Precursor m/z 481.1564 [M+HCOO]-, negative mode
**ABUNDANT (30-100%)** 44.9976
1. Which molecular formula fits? C20H25FN4O4S
2. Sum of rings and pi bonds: 10
3. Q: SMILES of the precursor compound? Cn1cc(S(=O)(=O)N2CCOCC2)cc1C(=O)N1CCN(c2ccc(F)cc2)CC1
4. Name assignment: 4-({5-[4-(4-FLUOROPHENYL)PIPERAZINE-1-CARBONYL]-1-METHYL-1H-PYRROL-3-YL}SULFONYL)MORPHOLINE
5. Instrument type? Orbitrap ID-X
6. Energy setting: NCE 20
